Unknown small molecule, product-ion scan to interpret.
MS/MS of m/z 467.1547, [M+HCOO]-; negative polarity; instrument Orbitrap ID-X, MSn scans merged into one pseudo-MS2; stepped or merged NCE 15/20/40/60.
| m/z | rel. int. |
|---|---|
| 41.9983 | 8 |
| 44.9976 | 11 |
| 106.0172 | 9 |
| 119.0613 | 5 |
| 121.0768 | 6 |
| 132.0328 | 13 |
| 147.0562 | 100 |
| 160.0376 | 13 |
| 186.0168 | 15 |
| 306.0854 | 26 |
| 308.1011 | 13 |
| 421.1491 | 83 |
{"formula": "C20H21F3N4O3", "smiles": "C1COCCN1C(=O)c1cc(C2CC2)n(CC(=O)Nc2cccc(C(F)(F)F)c2)n1"}
